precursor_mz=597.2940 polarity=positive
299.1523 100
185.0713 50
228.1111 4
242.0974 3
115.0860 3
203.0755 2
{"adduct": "[2M+H]+", "neutral_mass": "298.1430", "formula": "C16H18N4O2", "rdbe": "10", "smiles": "CN1CCN(C(=O)c2cc(Cc3ccccc3)n[nH]2)CC1=O", "instrument": "Bruker timsTOF Pro 2", "collision_energy": "40 eV", "ccs": "279.5"}
